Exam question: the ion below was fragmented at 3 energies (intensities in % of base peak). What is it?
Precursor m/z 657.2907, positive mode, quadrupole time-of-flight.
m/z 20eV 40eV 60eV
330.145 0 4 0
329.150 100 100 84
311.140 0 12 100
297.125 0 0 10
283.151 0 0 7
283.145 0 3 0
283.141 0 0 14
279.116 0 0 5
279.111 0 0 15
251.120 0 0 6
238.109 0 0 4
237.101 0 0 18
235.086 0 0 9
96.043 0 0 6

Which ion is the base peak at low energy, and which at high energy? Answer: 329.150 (C18H21N2O4+) and 311.140 (C18H19N2O3+), respectively.
{"adduct": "[2M+H]+", "fragments": "329.150 C18H21N2O4+; 311.140 C18H19N2O3+; 279.111 C17H15N2O2+; 237.101 C15H13N2O+", "formula": "C18H20N2O4", "smiles": "COCc1cccc(C=Cc2nc(C)c(CCC(=O)O)c(=O)[nH]2)c1"}
